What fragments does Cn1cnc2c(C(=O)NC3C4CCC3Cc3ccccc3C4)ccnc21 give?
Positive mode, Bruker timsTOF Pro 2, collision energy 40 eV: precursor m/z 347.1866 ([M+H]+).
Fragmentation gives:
MID-SIZE PEAKS (5–30 %): 132.0560 [C7H6N3+],159.0668 [C8H7N4+],143.0857 [C11H11+],171.1175 [C13H15+],117.0702 [C9H9+],91.0546 [C7H7+] | BIG PEAKS (> 30 %): 129.0703 [C10H9+],160.0510 [C8H6N3O+]
CCS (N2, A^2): 188.1
